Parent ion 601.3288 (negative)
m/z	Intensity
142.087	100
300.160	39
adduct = [2M-H]-
formula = C18H23NO3
fragments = 300.160 C18H22NO3-, 142.087 C7H12NO2-
smiles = O=C(O)CC1CCCCN1C(=O)Cc1ccc2c(c1)CCC2
instrument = Bruker timsTOF Pro 2
collision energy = 40 eV
ccs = 246.3
